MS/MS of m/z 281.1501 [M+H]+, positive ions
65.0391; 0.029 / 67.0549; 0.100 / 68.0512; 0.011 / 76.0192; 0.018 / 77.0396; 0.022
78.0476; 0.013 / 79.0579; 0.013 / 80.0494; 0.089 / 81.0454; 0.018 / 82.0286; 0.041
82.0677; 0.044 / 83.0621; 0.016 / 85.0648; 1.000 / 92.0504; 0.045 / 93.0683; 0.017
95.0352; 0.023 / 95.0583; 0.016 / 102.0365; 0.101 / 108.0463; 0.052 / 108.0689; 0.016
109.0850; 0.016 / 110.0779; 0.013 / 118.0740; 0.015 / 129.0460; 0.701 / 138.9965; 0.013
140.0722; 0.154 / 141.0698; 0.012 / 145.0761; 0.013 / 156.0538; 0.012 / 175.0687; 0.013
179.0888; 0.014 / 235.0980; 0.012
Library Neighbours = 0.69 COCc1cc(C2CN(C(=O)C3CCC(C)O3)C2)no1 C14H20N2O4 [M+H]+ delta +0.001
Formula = C14H20N2O4
Groups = amide; methoxy
Smiles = COCc1cc(C2CN(C(=O)C3OCCC3C)C2)no1
Instrument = Bruker timsTOF Pro 2
Collision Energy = 60 eV
Ccs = 166.2
